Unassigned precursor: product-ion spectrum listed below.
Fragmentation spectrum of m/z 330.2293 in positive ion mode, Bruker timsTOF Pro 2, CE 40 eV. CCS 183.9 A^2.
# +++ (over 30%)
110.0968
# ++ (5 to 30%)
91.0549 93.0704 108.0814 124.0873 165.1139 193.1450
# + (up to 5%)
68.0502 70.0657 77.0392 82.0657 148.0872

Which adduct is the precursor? [M+H]+. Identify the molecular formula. C18H27N5O. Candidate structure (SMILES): C(=O)(C1CCC(C2CC2)N1)N1CCC(N(C)Cc2ncccn2)C1.
